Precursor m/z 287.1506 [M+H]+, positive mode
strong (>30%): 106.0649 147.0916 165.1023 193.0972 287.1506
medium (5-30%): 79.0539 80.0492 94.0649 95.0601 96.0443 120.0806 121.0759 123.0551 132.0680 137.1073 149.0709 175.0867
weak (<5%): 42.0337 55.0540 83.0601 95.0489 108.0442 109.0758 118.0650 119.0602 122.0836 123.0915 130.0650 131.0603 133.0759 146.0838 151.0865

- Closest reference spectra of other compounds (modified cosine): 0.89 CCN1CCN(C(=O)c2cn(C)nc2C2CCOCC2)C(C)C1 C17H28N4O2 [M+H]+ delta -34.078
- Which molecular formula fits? C15H18N4O2
- Fragment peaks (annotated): 193.0972 C10H13N2O2+, 165.1023 C9H13N2O+, 147.0916 C9H11N2+, 132.0680 C8H8N2+, 123.0551 C6H7N2O+, 121.0759 C7H9N2+, 106.0649 C7H8N+, 95.0601 C5H7N2+
- Give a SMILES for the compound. Cn1cc(C(=O)Nc2ccncc2)c(C2CCOCC2)n1
- Instrument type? Orbitrap ID-X
- Which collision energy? merged NCE 20/30/60
